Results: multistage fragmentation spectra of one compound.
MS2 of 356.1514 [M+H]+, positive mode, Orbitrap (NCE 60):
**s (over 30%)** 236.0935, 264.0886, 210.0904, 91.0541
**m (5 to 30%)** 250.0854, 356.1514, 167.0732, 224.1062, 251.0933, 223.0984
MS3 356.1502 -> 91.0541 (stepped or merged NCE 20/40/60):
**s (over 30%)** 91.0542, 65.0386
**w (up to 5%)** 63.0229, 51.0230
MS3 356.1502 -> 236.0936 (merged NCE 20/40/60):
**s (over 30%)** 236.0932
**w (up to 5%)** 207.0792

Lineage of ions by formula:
C21H18N5O+ -(C14H11N5O)-> C7H7+
C21H18N5O+ -(C8H8O)-> C13H10N5+
1. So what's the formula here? C21H17N5O
2. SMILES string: O=C1Nc2cc3[nH]nc(-c4ccncc4)c3cc2CN1Cc1ccccc1
